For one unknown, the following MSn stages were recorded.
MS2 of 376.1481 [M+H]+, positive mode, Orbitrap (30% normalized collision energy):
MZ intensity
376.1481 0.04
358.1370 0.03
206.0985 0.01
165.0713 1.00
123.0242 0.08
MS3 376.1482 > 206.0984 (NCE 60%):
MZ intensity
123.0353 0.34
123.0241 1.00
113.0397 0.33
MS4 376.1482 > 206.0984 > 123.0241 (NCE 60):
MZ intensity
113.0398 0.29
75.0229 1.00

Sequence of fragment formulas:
C21H24ClFNO2+ -(C9H11ClO)-> C12H13FNO+ -(C5H9N)-> C7H4FO+
{"formula": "C21H23ClFNO2", "class": "Carbonyl compounds", "name": "haloperidol", "smiles": "O=C(CCCN1CCC(O)(c2ccc(Cl)cc2)CC1)c1ccc(F)cc1"}
